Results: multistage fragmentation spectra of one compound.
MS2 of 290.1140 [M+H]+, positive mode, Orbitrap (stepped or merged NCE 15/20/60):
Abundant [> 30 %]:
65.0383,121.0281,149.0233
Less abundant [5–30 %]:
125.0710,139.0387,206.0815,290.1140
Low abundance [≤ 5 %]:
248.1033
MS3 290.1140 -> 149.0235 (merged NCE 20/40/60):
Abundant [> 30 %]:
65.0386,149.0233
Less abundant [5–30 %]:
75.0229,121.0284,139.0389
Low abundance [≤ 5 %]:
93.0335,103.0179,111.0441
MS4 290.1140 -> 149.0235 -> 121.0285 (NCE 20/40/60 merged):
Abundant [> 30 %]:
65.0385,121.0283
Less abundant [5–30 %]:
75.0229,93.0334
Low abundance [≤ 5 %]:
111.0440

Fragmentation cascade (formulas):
C14H16N3O4+ -(C6H11N3O)-> C8H5O3+ -(CO)-> C7H5O2+
1. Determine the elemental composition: C14H15N3O4
2. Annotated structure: CCC(NC(=O)c1cccc(C(=O)O)c1)c1noc(C)n1
